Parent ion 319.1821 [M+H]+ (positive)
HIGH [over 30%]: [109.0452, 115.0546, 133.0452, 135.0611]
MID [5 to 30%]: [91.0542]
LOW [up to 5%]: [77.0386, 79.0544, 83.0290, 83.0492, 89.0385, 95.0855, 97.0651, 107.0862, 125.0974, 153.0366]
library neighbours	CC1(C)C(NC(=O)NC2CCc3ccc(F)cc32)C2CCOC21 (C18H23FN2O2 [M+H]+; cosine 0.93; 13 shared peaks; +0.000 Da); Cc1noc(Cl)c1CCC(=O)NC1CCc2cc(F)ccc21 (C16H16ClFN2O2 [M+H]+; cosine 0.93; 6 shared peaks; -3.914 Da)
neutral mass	318.1744
formula	C18H23FN2O2
fragments	135.0611 C9H8F+; 133.0452 C9H6F+; 115.0546 C9H7+; 109.0452 C7H6F+; 91.0542 C7H7+
smiles	CC1(C)C(NC(=O)NC2CCc3cc(F)ccc32)C2CCOC21
name	3-{7,7-dimethyl-2-oxabicyclo[3.2.0]heptan-6-yl}-1-(5-fluoro-2,3-dihydro-1H-inden-1-yl)urea
instrument	Bruker timsTOF Pro 2
collision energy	60 eV
ccs	172.8
